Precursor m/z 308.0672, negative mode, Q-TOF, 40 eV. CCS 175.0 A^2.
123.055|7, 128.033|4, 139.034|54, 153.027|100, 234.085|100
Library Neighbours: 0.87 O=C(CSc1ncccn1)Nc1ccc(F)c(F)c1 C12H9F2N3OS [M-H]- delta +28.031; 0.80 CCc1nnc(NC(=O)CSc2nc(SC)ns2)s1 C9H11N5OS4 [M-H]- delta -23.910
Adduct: [M-H]-
Candidate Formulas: C14H13F2N3OS (-0.9 ppm), C12H15F3NO3P (+1.0 ppm), C9H16F4NO4P (-2.7 ppm), C14H10F3N3O2 (+6.4 ppm), C14H8FN7O (-9.6 ppm); 56 CHNOPSFCl formulas within 10 ppm
Formula: C14H13F2N3OS
Fragments: 139.034 C6H7N2S-
Smiles: c1(C)cc(C)nc(SCC(=O)Nc2ccc(F)c(F)c2)n1
